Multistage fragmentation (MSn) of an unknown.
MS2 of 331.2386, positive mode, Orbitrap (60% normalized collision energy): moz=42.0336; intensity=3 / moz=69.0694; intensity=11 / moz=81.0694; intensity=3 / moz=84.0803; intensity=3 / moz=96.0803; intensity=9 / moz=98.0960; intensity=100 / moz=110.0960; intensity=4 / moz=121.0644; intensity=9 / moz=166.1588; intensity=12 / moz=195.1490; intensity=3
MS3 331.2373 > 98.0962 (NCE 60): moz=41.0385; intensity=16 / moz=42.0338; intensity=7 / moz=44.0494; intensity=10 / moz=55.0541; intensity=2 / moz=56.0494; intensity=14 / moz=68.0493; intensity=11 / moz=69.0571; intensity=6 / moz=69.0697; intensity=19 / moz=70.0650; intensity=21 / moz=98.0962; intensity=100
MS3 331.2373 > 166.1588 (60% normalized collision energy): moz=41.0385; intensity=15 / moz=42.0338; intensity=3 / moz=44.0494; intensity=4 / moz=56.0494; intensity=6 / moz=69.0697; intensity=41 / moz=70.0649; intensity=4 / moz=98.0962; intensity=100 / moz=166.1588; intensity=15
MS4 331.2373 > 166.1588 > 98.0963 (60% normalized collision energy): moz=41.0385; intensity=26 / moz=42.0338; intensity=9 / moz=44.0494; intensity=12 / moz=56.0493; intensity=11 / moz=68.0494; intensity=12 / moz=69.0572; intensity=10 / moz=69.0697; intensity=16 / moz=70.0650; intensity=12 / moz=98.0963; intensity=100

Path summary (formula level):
C20H31N2O2+ -(C14H19NO2)-> C6H12N+
C20H31N2O2+ -(C9H11NO2)-> C11H20N+ -(C5H8)-> C6H12N+
ADDUCT	[M+H]+
FORMULA	C20H30N2O2
SMILES	Cc1cccc(OCC(=O)NCC2CCN(C3CCCC3)CC2)c1
